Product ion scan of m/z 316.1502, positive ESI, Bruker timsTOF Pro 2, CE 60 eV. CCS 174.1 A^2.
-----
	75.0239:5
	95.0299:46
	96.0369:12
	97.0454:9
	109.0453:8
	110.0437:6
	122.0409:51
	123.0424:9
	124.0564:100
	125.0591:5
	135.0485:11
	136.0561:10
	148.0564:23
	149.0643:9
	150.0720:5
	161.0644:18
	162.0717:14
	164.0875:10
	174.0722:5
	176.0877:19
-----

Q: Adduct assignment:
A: [M+H]+
Q: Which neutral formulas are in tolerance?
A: C14H22FN3O2S (+4.0 ppm), C9H23ClFN7S (+6.7 ppm), C11H26FN3O2S2 (-6.7 ppm), C9H25N5O3S2 (+9.7 ppm); 35 CHNOPSFCl formulas within 10 ppm
Q: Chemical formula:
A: C14H22FN3O2S
Q: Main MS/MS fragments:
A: 176.0877 C11H11FN+; 148.0564 C9H7FN+; 124.0564 C7H7FN+; 122.0409 C7H5FN+; 95.0299 C6H4F+
Q: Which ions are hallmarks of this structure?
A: 109.0453 = fluorobenzyl
Q: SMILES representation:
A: CCCNS(=O)(=O)NCC1CCN(c2ccc(F)cc2)C1
Q: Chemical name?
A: ({[1-(4-fluorophenyl)pyrrolidin-3-yl]methyl}sulfamoyl)(propyl)amine
